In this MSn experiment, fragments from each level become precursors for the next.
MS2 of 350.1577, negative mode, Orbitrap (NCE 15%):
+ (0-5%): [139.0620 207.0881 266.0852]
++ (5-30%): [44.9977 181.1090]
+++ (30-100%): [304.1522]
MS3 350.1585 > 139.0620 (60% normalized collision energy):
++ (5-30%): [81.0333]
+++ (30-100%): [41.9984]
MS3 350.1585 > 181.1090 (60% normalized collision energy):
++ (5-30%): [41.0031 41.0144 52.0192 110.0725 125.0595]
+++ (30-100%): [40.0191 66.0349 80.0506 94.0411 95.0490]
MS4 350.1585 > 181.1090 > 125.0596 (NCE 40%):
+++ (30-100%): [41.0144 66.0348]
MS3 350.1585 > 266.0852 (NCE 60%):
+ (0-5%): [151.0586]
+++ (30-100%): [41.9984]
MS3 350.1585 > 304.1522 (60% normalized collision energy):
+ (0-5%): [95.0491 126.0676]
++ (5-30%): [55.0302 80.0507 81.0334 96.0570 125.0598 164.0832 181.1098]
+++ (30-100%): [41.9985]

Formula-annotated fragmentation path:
C14H20N7O4- -(C9H13N3O3)-> C5H7N4O-
C14H20N7O4- -(C6H7N3O3)-> C8H13N4O- -(C3H6N)-> C5H7N3O-
C14H20N7O4- -(CH2O2)-> C13H18N7O2-
What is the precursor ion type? [M+HCOO]-. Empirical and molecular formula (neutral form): C13H19N7O2. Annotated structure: COCc1nc2n(n1)CC(NC(=O)Nc1cnn(C)c1)CC2.
